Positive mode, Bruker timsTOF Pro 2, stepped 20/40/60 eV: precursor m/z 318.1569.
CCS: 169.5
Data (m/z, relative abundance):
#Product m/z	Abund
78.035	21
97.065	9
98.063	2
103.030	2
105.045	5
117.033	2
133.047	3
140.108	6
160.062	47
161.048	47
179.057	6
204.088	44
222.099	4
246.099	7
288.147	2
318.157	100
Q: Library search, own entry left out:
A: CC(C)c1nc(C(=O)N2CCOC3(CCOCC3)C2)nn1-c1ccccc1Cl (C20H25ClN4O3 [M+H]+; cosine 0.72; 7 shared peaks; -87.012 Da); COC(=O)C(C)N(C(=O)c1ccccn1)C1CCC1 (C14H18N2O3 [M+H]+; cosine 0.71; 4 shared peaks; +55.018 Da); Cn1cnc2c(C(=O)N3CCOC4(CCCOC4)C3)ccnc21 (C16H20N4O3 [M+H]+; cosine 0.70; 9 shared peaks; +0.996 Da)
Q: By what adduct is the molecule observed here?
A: [M+H]+
Q: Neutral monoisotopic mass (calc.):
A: 317.1488
Q: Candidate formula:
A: C15H19N5O3
Q: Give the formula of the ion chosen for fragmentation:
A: C15H20N5O3+
Q: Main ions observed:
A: 204.088 C9H10N5O+, 161.048 C7H5N4O+, 160.062 C7H6N5+
Q: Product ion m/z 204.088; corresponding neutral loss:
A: C6H10O2
Q: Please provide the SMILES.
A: Cn1nnc2c(C(=O)N3CCOCC3C3CCCO3)ccnc21
